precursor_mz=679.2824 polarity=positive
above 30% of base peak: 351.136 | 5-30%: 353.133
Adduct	[2M+Na]+
Formula	C15H24N2O4S
Instrument	Bruker timsTOF Pro 2
Collision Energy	20 eV
Ccs	256.1
